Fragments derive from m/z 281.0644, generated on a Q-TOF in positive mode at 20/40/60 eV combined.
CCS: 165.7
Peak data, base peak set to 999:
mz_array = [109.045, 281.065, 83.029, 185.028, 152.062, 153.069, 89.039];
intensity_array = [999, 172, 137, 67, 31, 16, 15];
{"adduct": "[M+H]+", "formula": "C14H13FO3S", "smiles": "c1cccc(F)c1COc1ccc(S(C)(=O)=O)cc1"}
